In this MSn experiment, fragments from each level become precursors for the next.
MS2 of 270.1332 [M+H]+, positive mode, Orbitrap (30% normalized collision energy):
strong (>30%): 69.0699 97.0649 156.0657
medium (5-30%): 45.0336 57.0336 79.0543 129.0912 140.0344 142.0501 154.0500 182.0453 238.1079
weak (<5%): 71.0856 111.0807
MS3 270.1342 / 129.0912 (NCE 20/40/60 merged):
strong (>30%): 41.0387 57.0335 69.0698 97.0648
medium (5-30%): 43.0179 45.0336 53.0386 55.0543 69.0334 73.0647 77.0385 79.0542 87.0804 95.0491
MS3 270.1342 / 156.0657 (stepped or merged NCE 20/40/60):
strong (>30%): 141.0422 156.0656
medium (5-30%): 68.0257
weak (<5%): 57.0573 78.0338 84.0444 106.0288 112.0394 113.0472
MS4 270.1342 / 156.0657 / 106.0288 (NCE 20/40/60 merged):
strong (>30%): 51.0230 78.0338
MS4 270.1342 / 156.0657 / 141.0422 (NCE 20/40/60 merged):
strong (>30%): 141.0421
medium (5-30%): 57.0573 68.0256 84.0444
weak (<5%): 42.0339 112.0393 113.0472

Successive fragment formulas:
C13H20NO5+, minus C6H7NO3 gives C7H13O2+
C13H20NO5+, minus C6H10O2 gives C7H10NO3+, minus CH6O2 gives C6H4NO+
C13H20NO5+, minus C6H10O2 gives C7H10NO3+, minus CH3 gives C6H7NO3+
Which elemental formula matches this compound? C13H19NO5
What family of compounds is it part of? Hydropyridines
Report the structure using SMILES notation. OC(CC(C)C)(OC)C1Oc2cc(C)[nH]c(=O)c2O1
Name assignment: 2-(1-hydroxy-1-methoxy-3-methylbutyl)-6-methyl-5H-[1,3]dioxolo[4,5-c]pyridin-4-one
